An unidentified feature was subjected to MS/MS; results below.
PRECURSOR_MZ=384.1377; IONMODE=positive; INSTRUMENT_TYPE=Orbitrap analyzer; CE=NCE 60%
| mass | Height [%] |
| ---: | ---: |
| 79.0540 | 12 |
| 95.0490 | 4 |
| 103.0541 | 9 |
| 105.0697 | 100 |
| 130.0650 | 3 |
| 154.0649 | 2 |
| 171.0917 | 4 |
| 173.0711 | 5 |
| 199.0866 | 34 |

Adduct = [M+H]+
Neutral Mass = 383.1304
Precursor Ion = C20H22N3O3S+
Formula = C20H21N3O3S
Smiles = O=c1ccc(-c2ccccc2)nn1CCNS(=O)(=O)CCc1ccccc1
